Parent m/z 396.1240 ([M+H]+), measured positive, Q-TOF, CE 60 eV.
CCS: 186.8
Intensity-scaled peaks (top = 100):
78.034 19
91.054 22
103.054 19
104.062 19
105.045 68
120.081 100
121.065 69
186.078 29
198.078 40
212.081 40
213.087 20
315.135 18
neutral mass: 395.1164
precursor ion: C18H18N7O2S+
fragments: 315.135 C18H15N6+; 213.087 C10H9N6+; 198.078 C10H8N5+; 120.081 C8H10N+; 104.062 C8H8+; 103.054 C8H7+; 91.054 C7H7+; 78.034 C5H4N+
diagnostic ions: 91.054 = benzyl/tropylium
formula: C18H17N7O2S
rdbe: 14
groups: aniline nitrogen; sulfonamide; benzene ring; pyridine
smiles: Cc1cc(CNc2ccc3nnc(-c4ccccn4)n3n2)ccc1S(N)(=O)=O
